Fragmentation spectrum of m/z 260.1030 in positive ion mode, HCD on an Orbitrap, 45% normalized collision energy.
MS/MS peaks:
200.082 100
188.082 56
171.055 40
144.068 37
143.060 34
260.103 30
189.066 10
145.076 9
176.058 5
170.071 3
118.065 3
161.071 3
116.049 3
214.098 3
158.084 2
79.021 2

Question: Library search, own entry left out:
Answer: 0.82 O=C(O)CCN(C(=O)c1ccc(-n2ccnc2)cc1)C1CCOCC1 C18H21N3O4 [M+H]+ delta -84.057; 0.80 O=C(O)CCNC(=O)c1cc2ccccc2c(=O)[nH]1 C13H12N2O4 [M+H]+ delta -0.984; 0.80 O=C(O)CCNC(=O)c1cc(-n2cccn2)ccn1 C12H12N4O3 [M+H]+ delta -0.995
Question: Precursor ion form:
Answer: [M+H]+
Question: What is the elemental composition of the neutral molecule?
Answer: C13H13N3O3
Question: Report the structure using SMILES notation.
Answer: O=C(O)CCNC(=O)c1cccc(-n2ccnc2)c1
